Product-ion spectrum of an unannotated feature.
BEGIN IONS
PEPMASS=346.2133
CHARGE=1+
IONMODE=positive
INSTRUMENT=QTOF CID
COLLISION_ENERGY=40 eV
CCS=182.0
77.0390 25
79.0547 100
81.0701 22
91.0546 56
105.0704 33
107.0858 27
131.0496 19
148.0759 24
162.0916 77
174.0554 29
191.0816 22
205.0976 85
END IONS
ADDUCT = [M+H]+
FORMULA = C19H27N3O3
SMILES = CNC(=O)c1cccc(CCNC(=O)NC2CCOC(C3CC3)C2)c1
NAME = 3-(2-{[(2-cyclopropyloxan-4-yl)carbamoyl]amino}ethyl)-N-methylbenzamide
